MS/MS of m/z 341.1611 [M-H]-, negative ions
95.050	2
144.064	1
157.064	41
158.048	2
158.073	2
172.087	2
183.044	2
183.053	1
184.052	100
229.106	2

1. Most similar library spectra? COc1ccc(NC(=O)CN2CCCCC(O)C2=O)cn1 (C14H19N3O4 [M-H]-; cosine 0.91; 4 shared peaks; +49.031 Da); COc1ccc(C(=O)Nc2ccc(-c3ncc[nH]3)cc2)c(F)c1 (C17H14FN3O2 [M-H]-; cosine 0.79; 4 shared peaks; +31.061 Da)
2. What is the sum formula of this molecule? C18H22N4O3
3. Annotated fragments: 184.052 C10H6N3O-, 157.064 C6H9N2O3-
4. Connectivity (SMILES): Cn1ncc(NC(=O)CN2CCCCC(O)C2=O)c1-c1ccccc1
5. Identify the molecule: 2-(3-hydroxy-2-oxoazepan-1-yl)-N-(1-methyl-5-phenyl-1H-pyrazol-4-yl)acetamide
6. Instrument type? Bruker timsTOF Pro 2
7. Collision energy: 60 eV
8. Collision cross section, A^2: 184.1
